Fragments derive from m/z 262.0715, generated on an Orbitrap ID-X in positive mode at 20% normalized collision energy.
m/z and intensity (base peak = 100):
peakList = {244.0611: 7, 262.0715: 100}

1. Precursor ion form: [M+H]+
2. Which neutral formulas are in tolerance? C6H17ClN3O4P (-1.1 ppm), C13H11NO5 (+1.9 ppm), C10H12FNO6 (-2.5 ppm), C6H9ClFN9 (-4.3 ppm); 10 CHNOPSFCl formulas within 5 ppm
3. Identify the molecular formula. C13H11NO5
4. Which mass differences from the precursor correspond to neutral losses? H2O (water) to 244.0611
5. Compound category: Quinoline carboxylic acids
6. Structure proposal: CCn1cc(C(=O)O)c(=O)c2cc3c(cc21)OCO3
7. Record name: oxolinic acid
